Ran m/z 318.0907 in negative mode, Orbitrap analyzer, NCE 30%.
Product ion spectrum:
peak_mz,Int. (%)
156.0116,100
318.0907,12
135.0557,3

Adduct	[M-H]-
Formula	C15H17N3O3S
Fragments	156.0116 C6H6NO2S-, 135.0557 C7H7N2O-
Groups	amide; sulfonamide; benzene ring; pyridine
Smiles	Cc1ccc(C(=O)NCCNS(=O)(=O)c2ccccc2)cn1
Name	N-(2-Benzenesulfonylamino-ethyl)-6-methyl-nicotinamide
